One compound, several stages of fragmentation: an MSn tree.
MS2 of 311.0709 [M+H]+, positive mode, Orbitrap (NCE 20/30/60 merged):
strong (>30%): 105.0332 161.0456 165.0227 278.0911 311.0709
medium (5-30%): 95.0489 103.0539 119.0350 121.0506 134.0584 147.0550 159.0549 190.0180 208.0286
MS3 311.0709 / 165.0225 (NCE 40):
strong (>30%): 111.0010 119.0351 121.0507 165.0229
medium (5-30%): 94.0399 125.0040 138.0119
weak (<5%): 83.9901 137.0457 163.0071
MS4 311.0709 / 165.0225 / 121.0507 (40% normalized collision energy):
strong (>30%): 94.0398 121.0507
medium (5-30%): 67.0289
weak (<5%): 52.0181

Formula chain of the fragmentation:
C14H11N6OS+, minus C8H6N2O gives C6H5N4S+, minus CS gives C5H5N4+
formula: C14H10N6OS
smiles: c1ccc(-c2nnc(CSc3ncnc4nc[nH]c34)o2)cc1
